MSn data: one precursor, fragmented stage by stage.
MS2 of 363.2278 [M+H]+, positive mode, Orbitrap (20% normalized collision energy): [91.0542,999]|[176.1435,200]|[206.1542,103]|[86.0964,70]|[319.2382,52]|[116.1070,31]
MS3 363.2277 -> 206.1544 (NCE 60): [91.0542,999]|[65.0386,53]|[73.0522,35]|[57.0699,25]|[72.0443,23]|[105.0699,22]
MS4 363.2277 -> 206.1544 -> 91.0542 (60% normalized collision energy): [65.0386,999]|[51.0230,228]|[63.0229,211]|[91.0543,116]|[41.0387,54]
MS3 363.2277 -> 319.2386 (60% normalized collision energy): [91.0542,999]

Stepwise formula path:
C20H31N2O4+ -(C7H11NO3)-> C13H20NO+ -(C6H13NO)-> C7H7+
C20H31N2O4+ -(CO2)-> C19H31N2O2+
FORMULA	C20H30N2O4
SMILES	CCC(C)C(NC(=O)OCc1ccccc1)C(=O)NC(C=O)CC(C)C
NAME	Z-Ile-Leu-aldehyde
